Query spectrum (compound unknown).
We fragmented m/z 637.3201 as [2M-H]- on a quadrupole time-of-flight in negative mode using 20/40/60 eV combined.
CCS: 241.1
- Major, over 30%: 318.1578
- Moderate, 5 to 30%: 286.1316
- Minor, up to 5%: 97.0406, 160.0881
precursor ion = C30H41N10O6-
formula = C15H21N5O3
groups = amide, methoxy, imidazole, pyrazole
smiles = COCCn1ncc2c1C(NC(=O)c1cn(C)c(=O)[nH]1)CCC2
